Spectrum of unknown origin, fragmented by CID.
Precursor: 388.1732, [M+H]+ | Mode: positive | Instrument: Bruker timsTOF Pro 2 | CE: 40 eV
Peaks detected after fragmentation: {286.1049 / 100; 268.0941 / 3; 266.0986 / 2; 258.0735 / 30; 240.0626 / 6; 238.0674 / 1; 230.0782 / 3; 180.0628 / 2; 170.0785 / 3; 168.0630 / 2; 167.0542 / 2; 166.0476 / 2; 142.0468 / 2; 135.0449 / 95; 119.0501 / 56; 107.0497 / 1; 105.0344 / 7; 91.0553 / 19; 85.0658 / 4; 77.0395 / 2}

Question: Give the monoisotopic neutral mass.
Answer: 387.1646
Question: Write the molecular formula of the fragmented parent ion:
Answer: C22H24F2NO3+
Question: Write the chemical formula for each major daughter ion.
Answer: 286.1049 C17H14F2NO+; 258.0735 C15H10F2NO+; 240.0626 C15H8F2N+
Question: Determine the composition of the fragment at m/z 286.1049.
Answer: C17H14F2NO+
Question: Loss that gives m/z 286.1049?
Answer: C5H10O2
Question: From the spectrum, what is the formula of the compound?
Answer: C22H23F2NO3
Question: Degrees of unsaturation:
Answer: 11
Question: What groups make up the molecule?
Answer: amide, benzene ring, aryl fluoride
Question: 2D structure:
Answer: O=C(c1ccccc1COC1CCOCC1)N1CCCc2cc(F)c(F)cc21
